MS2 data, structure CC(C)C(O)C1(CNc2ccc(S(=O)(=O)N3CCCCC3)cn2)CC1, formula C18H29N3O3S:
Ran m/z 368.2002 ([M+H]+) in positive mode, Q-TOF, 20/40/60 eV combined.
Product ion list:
368.201	13
350.191	100
280.112	5
254.096	8
219.149	10
149.072	8
133.077	7
109.102	10
84.081	19
81.070	5
67.054	6
